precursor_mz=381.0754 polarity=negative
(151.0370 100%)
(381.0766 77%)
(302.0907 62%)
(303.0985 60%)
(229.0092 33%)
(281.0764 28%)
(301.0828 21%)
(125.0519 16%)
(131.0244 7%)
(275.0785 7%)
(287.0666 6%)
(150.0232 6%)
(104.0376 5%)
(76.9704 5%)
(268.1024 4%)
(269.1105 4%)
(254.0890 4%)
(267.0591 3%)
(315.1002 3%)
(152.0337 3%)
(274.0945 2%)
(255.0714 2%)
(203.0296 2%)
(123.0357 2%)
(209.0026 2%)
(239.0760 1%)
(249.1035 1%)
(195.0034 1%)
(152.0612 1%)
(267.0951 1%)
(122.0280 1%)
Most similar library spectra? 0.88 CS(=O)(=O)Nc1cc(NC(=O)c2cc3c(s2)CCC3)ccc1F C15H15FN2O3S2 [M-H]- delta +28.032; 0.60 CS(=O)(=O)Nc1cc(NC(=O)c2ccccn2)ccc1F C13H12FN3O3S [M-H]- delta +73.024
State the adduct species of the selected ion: [M-H]-
Possible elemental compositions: C14H20FO9P (-0.6 ppm), C13H16F2N2O9 (+0.8 ppm), C17H19FN2O3S2 (+1.5 ppm), C19H15ClF4N2 (-8.7 ppm); 187 CHNOPSFCl formulas within 10 ppm
What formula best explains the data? C17H19FN2O3S2
Which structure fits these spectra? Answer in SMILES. CC1CCc2sc(C(=O)Nc3ccc(F)c(NS(C)(=O)=O)c3)cc2C1
Instrument: Bruker timsTOF Pro 2
Collision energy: 40 eV
Collision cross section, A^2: 193.2
